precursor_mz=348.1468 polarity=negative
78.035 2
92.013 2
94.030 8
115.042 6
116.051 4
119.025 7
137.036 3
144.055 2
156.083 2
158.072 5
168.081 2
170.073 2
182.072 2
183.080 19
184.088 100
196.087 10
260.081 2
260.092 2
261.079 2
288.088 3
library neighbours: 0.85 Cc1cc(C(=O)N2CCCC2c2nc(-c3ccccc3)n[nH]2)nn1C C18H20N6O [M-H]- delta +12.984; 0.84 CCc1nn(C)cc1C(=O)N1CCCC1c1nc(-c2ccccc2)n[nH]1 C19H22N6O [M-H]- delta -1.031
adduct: [M-H]-
formula: C19H19N5O2
smiles: COc1ncccc1C(=O)N1CCCC1c1nc(-c2ccccc2)n[nH]1
instrument: Bruker timsTOF Pro 2
collision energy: 60 eV
ccs: 185.4
